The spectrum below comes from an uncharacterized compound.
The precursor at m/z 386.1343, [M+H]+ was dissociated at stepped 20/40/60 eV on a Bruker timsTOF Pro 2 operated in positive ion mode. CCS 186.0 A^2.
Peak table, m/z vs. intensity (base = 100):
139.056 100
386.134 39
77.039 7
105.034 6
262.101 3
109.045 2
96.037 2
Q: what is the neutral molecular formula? C20H20FN3O2S. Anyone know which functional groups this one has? methoxy, thioether, benzene ring, aryl fluoride. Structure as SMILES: C=CCn1c(SCc2ccc(OC)c(F)c2)nnc1-c1ccccc1OC. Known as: 3-{[(3-fluoro-4-methoxyphenyl)methyl]sulfanyl}-5-(2-methoxyphenyl)-4-(prop-2-en-1-yl)-4H-1,2,4-triazole.
